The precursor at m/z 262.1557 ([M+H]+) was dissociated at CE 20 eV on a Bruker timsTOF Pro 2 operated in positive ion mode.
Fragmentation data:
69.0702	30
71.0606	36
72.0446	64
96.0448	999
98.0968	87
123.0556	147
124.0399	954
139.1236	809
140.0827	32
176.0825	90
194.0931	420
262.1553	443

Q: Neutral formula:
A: C14H19N3O2
Q: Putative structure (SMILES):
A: Cc1cc(CC(=O)N(CCC#N)CC2CCC2)no1
Q: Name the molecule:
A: N-(2-cyanoethyl)-N-(cyclobutylmethyl)-2-(5-methyl-1,2-oxazol-3-yl)acetamide
